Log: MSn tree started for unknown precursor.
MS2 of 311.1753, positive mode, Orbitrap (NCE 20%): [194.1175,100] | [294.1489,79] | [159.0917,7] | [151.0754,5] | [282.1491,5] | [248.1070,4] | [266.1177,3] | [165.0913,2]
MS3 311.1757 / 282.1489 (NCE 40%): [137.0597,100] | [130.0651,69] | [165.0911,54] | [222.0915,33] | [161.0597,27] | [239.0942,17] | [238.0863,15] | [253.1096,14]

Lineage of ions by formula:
C19H23N2O2+, minus CH3N gives C18H20NO2+
1. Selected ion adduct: [M+H]+
2. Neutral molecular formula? C19H22N2O2
3. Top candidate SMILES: CCOc1ccc(C(CN)c2c[nH]c3ccccc23)cc1OC
